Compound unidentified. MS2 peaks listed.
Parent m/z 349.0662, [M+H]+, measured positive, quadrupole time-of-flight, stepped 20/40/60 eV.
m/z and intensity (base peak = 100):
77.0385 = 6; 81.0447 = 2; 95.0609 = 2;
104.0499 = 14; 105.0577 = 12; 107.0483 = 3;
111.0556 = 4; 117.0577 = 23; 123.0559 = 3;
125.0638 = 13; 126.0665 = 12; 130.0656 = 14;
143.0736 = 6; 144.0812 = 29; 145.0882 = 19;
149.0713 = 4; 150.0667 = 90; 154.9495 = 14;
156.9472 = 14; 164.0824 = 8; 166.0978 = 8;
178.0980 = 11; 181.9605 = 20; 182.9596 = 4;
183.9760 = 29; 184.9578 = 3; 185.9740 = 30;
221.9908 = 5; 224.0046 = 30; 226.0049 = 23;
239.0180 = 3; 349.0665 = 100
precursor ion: C15H18BrN4O+
formula: C15H17BrN4O
smiles: Cn1ccnc(NC2CCN(c3ccccc3Br)C2)c1=O
